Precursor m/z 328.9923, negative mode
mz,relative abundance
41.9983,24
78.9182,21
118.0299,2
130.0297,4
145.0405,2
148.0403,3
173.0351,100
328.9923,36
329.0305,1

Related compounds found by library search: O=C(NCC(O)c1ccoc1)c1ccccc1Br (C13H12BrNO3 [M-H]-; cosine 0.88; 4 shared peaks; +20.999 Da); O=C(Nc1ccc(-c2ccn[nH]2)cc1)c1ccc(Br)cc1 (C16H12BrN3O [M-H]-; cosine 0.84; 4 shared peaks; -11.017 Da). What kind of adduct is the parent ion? [M-H]-. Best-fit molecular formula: C15H11BrN2O2. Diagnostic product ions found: 78.9182 = bromide, 41.9983 = cyanate. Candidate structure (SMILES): c1(Br)ccc(C(=O)Nc2ccc3c(c2)CC(=O)N3)cc1. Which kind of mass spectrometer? Orbitrap ID-X, MSn scans merged into one pseudo-MS2. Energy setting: NCE 20/40/45/60 merged.
